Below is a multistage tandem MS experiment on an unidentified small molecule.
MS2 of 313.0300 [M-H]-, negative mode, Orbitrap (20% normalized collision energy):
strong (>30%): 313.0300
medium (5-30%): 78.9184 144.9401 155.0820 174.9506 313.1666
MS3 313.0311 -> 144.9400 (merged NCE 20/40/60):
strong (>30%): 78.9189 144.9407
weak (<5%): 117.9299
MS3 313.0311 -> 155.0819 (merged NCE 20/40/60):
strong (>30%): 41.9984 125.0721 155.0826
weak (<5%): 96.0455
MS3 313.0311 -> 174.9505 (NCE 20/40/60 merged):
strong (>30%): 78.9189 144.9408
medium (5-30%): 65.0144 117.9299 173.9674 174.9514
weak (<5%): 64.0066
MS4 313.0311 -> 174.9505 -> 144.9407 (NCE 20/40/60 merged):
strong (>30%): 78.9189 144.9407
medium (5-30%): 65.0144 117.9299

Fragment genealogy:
C11H14BrN4O2- -(C8H12N2O2)-> C3H2BrN2-
C11H14BrN4O2- -(C4H3BrN2)-> C7H11N2O2-
formula: C11H15BrN4O2
smiles: O=C(NCc1[nH]ncc1Br)C12CNCC1COC2
